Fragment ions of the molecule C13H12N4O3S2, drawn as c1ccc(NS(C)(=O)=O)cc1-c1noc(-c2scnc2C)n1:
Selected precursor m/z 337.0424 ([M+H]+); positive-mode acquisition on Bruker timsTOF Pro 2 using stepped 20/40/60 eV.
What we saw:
126.001 <1.00>[C5H4NOS+]  337.043 <0.24>[C13H13N4O3S2+]  98.006 <0.13>[C4H4NS+]  70.996 <0.06>  258.058 <0.05>[C12H10N4OS+]
